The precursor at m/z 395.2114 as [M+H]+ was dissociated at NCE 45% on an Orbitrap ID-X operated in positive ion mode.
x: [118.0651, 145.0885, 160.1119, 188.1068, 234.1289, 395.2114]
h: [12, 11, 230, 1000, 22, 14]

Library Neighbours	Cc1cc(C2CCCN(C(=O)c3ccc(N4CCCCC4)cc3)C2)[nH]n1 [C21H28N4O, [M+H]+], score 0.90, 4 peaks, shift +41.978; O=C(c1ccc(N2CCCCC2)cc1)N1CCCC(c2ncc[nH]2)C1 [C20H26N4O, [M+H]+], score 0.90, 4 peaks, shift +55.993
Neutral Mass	394.2057
Formula	C24H27FN2O2
Precursor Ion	C24H28FN2O2+
Class	Organic oxygen compounds > Organooxygen compounds > Carbonyl compounds
Groups	lactam, ketone, tertiary amine, benzene ring, piperidine, aryl fluoride
Smiles	CC1(C)C(=O)N(CCN2CCC(C(=O)c3ccc(F)cc3)CC2)c2ccccc21
